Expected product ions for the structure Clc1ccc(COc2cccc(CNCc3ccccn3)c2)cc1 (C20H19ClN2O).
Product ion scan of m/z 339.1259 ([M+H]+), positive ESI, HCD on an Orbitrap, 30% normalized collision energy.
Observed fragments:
107.060/9 (C6H7N2+)
125.015/13 (C7H6Cl+)
167.086/4 (C13H11+)
168.093/7 (C13H12+)
195.081/6 (C14H11O+)
203.062/10 (C13H12Cl+)
231.057/100 (C14H12ClO+)
339.126/13 (C20H20ClN2O+)
